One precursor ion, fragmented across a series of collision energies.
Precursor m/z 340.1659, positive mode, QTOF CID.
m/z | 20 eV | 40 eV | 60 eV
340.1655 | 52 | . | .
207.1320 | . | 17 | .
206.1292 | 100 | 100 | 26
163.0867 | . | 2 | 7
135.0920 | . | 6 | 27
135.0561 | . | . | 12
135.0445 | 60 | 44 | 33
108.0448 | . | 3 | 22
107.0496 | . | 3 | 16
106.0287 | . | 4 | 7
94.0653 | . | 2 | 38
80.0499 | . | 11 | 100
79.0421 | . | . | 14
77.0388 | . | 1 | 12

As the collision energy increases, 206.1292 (C11H16N3O+) gives way to 80.0499 (C5H6N+) as the dominant ion.
Adduct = [M+H]+
Formula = C19H21N3O3
Smiles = Cc1ccc(C(=O)NC2CCN(C(=O)c3ccncc3)CC2)c(O)c1
